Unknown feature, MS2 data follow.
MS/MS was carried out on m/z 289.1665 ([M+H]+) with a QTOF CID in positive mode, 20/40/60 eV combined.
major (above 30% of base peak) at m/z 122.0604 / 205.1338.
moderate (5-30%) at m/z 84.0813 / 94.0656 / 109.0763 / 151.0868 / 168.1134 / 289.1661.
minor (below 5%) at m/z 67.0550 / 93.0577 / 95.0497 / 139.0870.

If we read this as [M+H]+, the neutral should be 289.1665 - 1.0073 = 288.1592 Da.
15 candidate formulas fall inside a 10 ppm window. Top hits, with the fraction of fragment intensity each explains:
C12H21FN4O3 -1.9 ppm, 83%
C15H20N4O2 +2.1 ppm, 99%
C10H21ClN8 +5.0 ppm, 88%
C8H17FN10O +7.4 ppm, 99%
Parsimony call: C15H20N4O2 (+2.1 ppm, RDBE 8) beats C8H17FN10O, which covers the fragments equally but needs more heteroatom kinds.
Proposed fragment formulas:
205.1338 C12H17N2O+, loss of C3H4N2O
168.1134 C8H14N3O+, loss of C7H7NO
151.0868 C8H11N2O+, loss of C7H10N2O
122.0604 C7H8NO+, loss of C8H13N3O
94.0656 C6H8N+, loss of C9H13N3O2
Fragment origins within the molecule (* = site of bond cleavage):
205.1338 *C1(NCc2nc(C)ccc2O)CCCC1
168.1134 *NC1(c2noc(C)n2)CCCC1
151.0868 *C1(c2noc(C)n2)CCCC1
122.0604 *Cc1nc(C)ccc1O
Taken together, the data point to 6-methyl-2-({[1-(5-methyl-1,2,4-oxadiazol-3-yl)cyclopentyl]amino}methyl)pyridin-3-ol (C15H20N4O2; Cc1ccc(O)c(CNC2(c3noc(C)n3)CCCC2)n1).
